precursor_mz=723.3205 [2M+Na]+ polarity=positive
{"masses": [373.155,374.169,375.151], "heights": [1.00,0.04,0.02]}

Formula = C18H26N2O3S
Fragments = 373.155 C18H26N2NaO3S+
Smiles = CCc1ccnc(C(=O)N(C2CCCCC2)C2CCS(=O)(=O)C2)c1
Instrument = Bruker timsTOF Pro 2
Collision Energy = 60 eV
Ccs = 266.6
